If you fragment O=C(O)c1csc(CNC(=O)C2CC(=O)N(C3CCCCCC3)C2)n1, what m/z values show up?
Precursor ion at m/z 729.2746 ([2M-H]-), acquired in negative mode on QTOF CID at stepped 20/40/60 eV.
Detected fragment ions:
320.1438:100.0
113.0173:26.0
279.1172:7.9
729.2729:6.1
